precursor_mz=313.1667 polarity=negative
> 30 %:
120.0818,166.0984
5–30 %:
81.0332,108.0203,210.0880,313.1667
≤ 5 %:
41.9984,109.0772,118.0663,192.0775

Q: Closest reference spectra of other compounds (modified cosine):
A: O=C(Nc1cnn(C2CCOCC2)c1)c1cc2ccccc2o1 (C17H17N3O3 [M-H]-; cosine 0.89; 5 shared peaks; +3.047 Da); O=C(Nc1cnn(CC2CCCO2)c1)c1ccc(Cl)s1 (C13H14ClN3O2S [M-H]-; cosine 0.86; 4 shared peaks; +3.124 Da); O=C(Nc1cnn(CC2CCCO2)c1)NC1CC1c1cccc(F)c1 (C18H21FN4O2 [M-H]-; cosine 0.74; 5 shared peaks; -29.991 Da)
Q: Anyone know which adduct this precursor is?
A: [M-H]-
Q: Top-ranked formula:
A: C17H22N4O2
Q: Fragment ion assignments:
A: 166.0984 C8H12N3O-, 120.0818 C8H10N-, 118.0663 C8H8N-, 108.0203 C4H2N3O-, 81.0332 C3H3N3-
Q: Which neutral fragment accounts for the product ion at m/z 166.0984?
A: C9H9NO
Q: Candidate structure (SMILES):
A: c1cc(C)c(C)cc1NC(=O)Nc1cnn(C2CCOCC2)c1
Q: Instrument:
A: Orbitrap ID-X, MSn scans merged into one pseudo-MS2
Q: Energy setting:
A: merged NCE 15/20/40/60
